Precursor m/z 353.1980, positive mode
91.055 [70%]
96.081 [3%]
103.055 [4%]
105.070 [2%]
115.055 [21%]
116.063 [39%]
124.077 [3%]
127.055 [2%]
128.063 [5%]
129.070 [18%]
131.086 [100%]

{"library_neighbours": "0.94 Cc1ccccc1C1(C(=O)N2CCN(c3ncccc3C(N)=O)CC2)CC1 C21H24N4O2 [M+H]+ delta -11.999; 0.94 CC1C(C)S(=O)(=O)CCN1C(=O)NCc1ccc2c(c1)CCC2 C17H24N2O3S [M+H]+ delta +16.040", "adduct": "[M+H]+", "neutral_mass": "352.1899", "candidate_formulas": "C20H24N4O2 (+2.3 ppm), C12H25F5N4O2 (+2.7 ppm), C14H26F2N4O4 (-4.2 ppm), C14H29ClN4O4 (+8.5 ppm), C16H20N10 (+9.9 ppm); 40 CHNOPSFCl formulas within 10 ppm", "formula": "C20H24N4O2", "diagnostic_ions": "91.055 = benzyl/tropylium", "smiles": "Cc1noc(C2CC(=O)N(C3CN(Cc4cccc5c4CCC5)C3)C2)n1", "instrument": "Bruker timsTOF Pro 2", "collision_energy": "60 eV", "ccs": "189.9"}
